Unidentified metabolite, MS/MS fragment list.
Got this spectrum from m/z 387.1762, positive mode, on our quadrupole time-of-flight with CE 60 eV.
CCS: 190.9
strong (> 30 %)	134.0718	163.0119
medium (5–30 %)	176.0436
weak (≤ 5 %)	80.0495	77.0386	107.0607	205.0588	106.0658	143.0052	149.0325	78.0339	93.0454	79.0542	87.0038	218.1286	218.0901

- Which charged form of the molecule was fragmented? [M+H]+
- Molecular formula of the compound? C16H21F3N6O2
- Identify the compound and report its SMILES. COCc1nc2n(n1)CC(NC(=O)c1cnn(C(C)C)c1C(F)(F)F)CC2
